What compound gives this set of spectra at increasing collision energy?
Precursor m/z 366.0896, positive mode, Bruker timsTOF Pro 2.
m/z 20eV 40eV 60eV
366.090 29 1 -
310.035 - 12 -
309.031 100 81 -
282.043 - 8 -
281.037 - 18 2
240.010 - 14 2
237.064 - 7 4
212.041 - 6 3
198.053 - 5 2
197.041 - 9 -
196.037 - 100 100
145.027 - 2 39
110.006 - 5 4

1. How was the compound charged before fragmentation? [M+H]+
2. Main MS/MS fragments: 309.031 C14H8F3N2OS+; 281.037 C13H8F3N2S+; 145.027 C7H4F3+
3. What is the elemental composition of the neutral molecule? C17H14F3N3OS
4. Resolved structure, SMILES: Cc1nn(-c2cccc(C(F)(F)F)c2)c2sc(C(=O)NC3CC3)cc12
